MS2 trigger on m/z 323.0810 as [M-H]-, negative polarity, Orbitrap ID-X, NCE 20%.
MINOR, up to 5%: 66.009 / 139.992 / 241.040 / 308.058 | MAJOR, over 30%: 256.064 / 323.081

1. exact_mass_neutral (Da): 324.0892
2. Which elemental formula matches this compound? C13H16N4O4S
3. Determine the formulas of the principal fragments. 256.064 C11H14NO4S-, 139.992 C4H2N3OS-, 66.009 C2N3-
4. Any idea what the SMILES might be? COc1cc(NC(=O)CSc2cn[nH]n2)cc(OC)c1OC
